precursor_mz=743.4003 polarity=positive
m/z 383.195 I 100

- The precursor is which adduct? [2M+Na]+
- Theoretical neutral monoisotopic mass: 360.2049
- What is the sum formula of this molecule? C20H28N2O4
- Assign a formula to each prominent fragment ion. 383.195 C20H28N2NaO4+
- Unsaturation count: 8
- Which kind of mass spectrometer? Bruker timsTOF Pro 2
- Energy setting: 40 eV
- Collision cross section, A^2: 267.6
